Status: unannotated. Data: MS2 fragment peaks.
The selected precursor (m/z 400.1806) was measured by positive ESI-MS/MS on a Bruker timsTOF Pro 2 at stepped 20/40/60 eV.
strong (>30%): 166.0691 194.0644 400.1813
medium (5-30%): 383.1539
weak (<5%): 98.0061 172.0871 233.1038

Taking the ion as [M+H]+, the neutral mass is 400.1806 - 1.0073 = 399.1733 Da.
Formula: C20H25N5O2S, +1.1 ppm, RDBE 11 (one of 93 candidates at 10 ppm).
Main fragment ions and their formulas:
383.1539 C20H23N4O2S+, loss of ammonia (H3N)
194.0644 C10H12NOS+, loss of C10H14N4O
172.0871 C10H10N3+, loss of C10H16N2O2S
166.0691 C9H12NS+, loss of C11H14N4O2
98.0061 C4H4NS+, loss of C16H22N4O2
Each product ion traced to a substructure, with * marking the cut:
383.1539 *C(=O)c1cccnc1N1CCN(C(=O)c2sc(C3CCCC3)nc2C)CC1
194.0644 *C(=O)c1sc(C2CCCC2)nc1C
166.0691 *c1sc(C2CCCC2)nc1C
98.0061 *c1nc(C)c(*)s1
Compound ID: 2-[4-(2-cyclopentyl-4-methyl-1,3-thiazole-5-carbonyl)piperazin-1-yl]pyridine-3-carboxamide; molecular formula C20H25N5O2S; SMILES Cc1nc(C2CCCC2)sc1C(=O)N1CCN(c2ncccc2C(N)=O)CC1
